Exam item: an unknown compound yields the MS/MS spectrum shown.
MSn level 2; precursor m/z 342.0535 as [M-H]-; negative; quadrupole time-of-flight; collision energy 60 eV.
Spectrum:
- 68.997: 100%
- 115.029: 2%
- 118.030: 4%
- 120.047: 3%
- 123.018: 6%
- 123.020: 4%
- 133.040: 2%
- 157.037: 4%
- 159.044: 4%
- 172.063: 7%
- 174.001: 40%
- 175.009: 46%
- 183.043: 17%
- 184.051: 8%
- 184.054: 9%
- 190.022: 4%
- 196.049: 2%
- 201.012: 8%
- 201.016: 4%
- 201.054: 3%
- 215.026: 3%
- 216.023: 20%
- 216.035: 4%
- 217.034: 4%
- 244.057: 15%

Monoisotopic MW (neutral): 343.0602
Formula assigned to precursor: C14H11F3N3O2S-
Write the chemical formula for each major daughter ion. 216.023 C10H6N3OS-, 201.012 C10H5N2OS-, 68.997 CF3-
What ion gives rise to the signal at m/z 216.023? C10H6N3OS-
Which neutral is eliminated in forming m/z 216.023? C4H5F3O
Candidate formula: C14H12F3N3O2S
What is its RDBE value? 9
Identify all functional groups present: lactam; aniline nitrogen; benzene ring; thiazole; trifluoromethyl
Best-matching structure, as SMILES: Cc1sc(NCC(F)(F)F)nc1-c1ccc2c(c1)NC(=O)CO2
What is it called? 6-{5-methyl-2-[(2,2,2-trifluoroethyl)amino]-1,3-thiazol-4-yl}-3,4-dihydro-2H-1,4-benzoxazin-3-one
